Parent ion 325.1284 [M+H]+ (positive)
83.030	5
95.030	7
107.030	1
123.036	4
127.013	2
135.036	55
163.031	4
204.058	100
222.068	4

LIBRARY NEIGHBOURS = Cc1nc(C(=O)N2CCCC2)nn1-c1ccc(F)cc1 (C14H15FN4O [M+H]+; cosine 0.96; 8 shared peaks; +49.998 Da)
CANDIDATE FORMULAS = C15H15F3N4O (+4.1 ppm), C14H23ClF2N2S (-8.4 ppm), C12H16N6O5 (+9.0 ppm); 53 CHNOPSFCl formulas within 10 ppm
FORMULA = C15H15F3N4O
PRECURSOR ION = C15H16F3N4O+
FRAGMENTS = 204.058 C10H7FN3O+; 83.030 C5H4F+
SMILES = Cc1nc(C(=O)N(CC(F)F)C2CC2)nn1-c1ccc(F)cc1
INSTRUMENT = Bruker timsTOF Pro 2
COLLISION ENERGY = 40 eV
